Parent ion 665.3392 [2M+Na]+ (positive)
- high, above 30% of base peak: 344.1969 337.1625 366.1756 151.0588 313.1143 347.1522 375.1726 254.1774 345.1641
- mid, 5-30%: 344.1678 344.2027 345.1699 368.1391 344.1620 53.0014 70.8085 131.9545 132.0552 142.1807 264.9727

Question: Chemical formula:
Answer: C15H25F2NO4
Question: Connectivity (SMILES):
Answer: CC1(C)CN(C(=O)C(F)(F)C2(O)CCCC2)CC(COC)O1
Question: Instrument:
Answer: Bruker timsTOF Pro 2
Question: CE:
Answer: 20/40/60 eV combined
Question: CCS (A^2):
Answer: 247.4
